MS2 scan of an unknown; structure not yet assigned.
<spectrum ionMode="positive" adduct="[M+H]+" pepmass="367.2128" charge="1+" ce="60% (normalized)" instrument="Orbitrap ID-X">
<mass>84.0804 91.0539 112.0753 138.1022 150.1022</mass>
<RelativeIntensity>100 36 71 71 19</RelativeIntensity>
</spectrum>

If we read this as [M+H]+, the neutral should be 367.2128 - 1.0073 = 366.2055 Da.
Candidates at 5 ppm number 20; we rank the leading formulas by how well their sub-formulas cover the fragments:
C21H26N4O2 -0.1 ppm, 100%
C11H24F2N10O2 +0.9 ppm, 100%
C18H27FN4O3 -3.3 ppm, 100%
Result: C21H26N4O2 (-0.1 ppm, RDBE 11). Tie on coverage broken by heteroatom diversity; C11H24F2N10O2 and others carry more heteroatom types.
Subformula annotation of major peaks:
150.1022 C8H12N3+, loss of C13H15NO2
138.1022 C7H12N3+, loss of C14H15NO2
112.0753 C6H10NO+, loss of C15H17N3O
91.0539 C7H7+, loss of C14H20N4O2; benzyl/tropylium
84.0804 C5H10N+, loss of C16H17N3O2; tetrahydropyridinium (piperidine type)
Structure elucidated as Cn1nc2c(c1NC(=O)C1CCCN(C(=O)Cc3ccccc3)C1)CCC2; its formula is C21H26N4O2.
